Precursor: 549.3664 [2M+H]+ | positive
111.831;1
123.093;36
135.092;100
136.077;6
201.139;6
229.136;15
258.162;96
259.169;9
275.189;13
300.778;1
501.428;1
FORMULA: C15H22N4O
FRAGMENTS: 275.189 C15H23N4O+; 258.162 C15H20N3O+; 229.136 C14H17N2O+; 136.077 C8H10NO+; 135.092 C8H11N2+; 123.093 C7H11N2+
RDBE: 7
SMILES: Cn1nc(C2CC2)cc1CNC(=O)C1CC(N)C2CC12
INSTRUMENT: Bruker timsTOF Pro 2
COLLISION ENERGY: 60 eV
CCS: 236.0
